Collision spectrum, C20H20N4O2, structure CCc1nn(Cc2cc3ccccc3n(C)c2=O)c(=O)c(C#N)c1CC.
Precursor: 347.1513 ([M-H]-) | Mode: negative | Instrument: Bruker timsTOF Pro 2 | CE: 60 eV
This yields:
peak_list <- data.frame(mz = c(65.997, 76.019, 78.035, 90.035, 131.037, 132.045, 133.041, 144.033, 145.039, 160.052, 174.068),
  intensity = c(118, 53, 51, 43, 155, 1000, 241, 64, 152, 30, 108))
Collision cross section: 191.6
